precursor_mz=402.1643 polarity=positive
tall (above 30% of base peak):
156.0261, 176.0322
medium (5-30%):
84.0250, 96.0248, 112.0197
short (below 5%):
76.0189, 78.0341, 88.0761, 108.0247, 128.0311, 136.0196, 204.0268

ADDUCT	[M+H]+
FORMULA	C18H22F3N3O4
FRAGMENTS	176.0322 C7H5F3NO+; 128.0311 C6H4F2N+; 78.0341 C5H4N+
RDBE	8
SMILES	C1CN(C(=O)C2CN(C(=O)c3ncccc3OCC(F)(F)F)CC2C)CCO1
NAME	4-[(3S,4S)-4-methyl-1-[3-(2,2,2-trifluoroethoxy)pyridine-2-carbonyl]pyrrolidine-3-carbonyl]morpholine
INSTRUMENT	Bruker timsTOF Pro 2
COLLISION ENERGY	60 eV
CCS	188.4
